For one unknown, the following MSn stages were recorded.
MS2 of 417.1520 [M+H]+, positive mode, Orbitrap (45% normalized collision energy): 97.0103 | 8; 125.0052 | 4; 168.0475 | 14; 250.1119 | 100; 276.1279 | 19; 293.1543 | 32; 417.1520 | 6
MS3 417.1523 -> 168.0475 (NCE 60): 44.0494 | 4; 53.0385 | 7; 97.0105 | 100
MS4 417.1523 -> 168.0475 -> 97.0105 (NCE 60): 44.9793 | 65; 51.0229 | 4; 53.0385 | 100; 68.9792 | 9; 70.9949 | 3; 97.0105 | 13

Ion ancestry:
C19H25N6OS2+ -(C11H15N5S)-> C8H10NOS+ -(C3H5NO)-> C5H5S+
1. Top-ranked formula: C19H24N6OS2
2. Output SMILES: CSc1nc(N2CCCCC2)c2cnn(CCNC(=O)Cc3cccs3)c2n1
